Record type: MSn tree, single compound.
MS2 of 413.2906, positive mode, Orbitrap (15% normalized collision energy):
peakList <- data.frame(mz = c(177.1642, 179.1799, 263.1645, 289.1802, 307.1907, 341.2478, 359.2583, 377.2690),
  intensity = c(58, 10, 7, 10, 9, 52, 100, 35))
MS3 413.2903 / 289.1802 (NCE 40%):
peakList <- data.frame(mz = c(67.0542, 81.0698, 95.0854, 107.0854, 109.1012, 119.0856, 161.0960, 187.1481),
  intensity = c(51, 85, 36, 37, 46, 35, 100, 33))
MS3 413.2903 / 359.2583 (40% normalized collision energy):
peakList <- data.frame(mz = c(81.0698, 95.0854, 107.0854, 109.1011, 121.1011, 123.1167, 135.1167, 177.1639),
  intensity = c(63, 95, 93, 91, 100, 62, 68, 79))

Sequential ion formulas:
C23H41O6+, minus C5H16O3 gives C18H25O3+
C23H41O6+, minus H6O3 gives C23H35O3+
- Which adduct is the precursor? [M+H]+
- Formula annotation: C23H40O6
- SMILES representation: CC(=CC(C)CC(CO)CC(C)CC(C)C(C)O)C=C(CC(C)C(=O)O)C(=O)O
